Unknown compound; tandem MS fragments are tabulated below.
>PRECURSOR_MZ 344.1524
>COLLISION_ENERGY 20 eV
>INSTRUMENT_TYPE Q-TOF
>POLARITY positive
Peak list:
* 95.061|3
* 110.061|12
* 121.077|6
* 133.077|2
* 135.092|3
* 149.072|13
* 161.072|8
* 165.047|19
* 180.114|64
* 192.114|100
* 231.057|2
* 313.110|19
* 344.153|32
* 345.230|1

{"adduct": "[M+H]+", "formula": "C17H18FN5O2", "smiles": "CN1C(=O)CC(CNc2nc3cc(F)ccc3o2)C1c1cnn(C)c1"}
